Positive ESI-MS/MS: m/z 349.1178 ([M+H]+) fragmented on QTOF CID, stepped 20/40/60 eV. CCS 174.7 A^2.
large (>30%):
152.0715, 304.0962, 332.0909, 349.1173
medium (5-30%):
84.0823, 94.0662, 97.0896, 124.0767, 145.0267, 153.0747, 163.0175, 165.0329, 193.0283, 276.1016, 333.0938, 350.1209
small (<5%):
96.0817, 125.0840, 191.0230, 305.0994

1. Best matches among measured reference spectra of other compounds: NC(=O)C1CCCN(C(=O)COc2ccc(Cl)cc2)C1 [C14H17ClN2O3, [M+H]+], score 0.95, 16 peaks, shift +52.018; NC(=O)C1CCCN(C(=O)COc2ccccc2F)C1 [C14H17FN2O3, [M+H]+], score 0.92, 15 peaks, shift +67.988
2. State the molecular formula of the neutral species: C15H16F4N2O3
3. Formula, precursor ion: C15H17F4N2O3+
4. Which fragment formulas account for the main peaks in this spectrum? 332.0909 C15H14F4NO3+; 304.0962 C14H14F4NO2+; 276.1016 C13H14F4NO+; 97.0896 C6H11N+; 84.0823 C5H10N+
5. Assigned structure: NC(=O)C1CCCN(C(=O)COc2ccc(F)c(C(F)(F)F)c2)C1
6. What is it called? 1-{2-[4-fluoro-3-(trifluoromethyl)phenoxy]acetyl}piperidine-3-carboxamide
